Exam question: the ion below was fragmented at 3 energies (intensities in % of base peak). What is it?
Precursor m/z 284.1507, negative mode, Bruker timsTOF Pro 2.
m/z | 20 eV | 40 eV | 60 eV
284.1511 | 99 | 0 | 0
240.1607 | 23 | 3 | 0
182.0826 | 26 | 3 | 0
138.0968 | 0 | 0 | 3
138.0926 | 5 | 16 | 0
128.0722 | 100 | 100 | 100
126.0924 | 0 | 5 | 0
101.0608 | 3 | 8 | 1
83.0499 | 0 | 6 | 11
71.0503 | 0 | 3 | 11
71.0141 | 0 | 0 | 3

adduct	[M-H]-
formula	C14H23NO5
smiles	O=C(O)C1CCCN(C(=O)CCOCC2CCCO2)C1
